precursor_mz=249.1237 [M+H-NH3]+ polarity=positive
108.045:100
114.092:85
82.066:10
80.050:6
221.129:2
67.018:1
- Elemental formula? C13H19N3O3
- Unsaturation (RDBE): 6
- Does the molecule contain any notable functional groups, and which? amide; methoxy; pyrrolidine
- Candidate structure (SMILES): COCC1(C(N)=O)CCCN1C(=O)c1cc[nH]c1C
- Give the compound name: 2-(methoxymethyl)-1-(2-methyl-1H-pyrrole-3-carbonyl)pyrrolidine-2-carboxamide
- Instrument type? Bruker timsTOF Pro 2
- Energy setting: stepped 20/40/60 eV
- Collision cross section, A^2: 152.0
